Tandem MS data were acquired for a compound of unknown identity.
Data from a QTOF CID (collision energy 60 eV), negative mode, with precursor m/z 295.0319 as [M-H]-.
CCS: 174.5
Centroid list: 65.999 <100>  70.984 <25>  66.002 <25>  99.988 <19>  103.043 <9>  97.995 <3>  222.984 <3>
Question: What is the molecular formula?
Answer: C13H13ClN2O2S
Question: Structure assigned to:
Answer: N-[1-(3-chlorophenyl)propyl]-2-oxo-2,3-dihydro-1,3-thiazole-4-carboxamide
Question: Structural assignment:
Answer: O=C(NC(CC)c1cccc(Cl)c1)c1csc(=O)[nH]1
